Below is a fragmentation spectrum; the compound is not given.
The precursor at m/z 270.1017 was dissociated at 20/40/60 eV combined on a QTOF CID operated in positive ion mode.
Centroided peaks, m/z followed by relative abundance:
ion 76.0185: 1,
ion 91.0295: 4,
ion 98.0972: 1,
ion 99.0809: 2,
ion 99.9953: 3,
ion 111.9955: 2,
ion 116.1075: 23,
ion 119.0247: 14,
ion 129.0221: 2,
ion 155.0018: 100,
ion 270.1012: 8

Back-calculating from [M+H]+, 270.1017 - 1.0073 yields a neutral mass of 269.0944 Da.
21 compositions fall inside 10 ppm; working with C12H16ClN3O2 (+4.9 ppm; RDBE 6).
Fragment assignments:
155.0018 C6H4ClN2O+, loss of C6H13NO
119.0247 C6H3N2O+, loss of C6H14ClNO
116.1075 C6H14NO+, loss of C6H3ClN2O
91.0295 C5H3N2+, loss of C7H14ClNO2
Assigned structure CC1(CO)CCCN1C(=O)Nc1cncc(Cl)c1; molecular formula C12H16ClN3O2.
